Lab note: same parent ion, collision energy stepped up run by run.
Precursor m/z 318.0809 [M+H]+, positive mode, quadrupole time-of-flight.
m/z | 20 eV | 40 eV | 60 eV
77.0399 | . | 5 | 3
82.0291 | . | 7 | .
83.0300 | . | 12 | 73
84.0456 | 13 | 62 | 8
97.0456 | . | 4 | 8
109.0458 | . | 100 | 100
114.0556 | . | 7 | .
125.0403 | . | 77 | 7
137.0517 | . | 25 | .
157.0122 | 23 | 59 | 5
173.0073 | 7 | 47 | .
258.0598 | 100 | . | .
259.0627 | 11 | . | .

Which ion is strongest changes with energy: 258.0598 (C11H13FNO3S+) at the low end, 109.0458 (C7H6F+) at the high end.
Q: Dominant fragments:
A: 258.0598 C11H13FNO3S+; 173.0073 C7H6FO2S+; 157.0122 C7H6FOS+; 137.0517 C4H11NO2S+; 109.0458 C7H6F+; 84.0456 C4H6NO+
Q: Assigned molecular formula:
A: C13H16FNO5S
Q: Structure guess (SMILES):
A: Fc1cc(C)ccc1S(=O)(=O)N1CCOC(C(=O)OC)C1
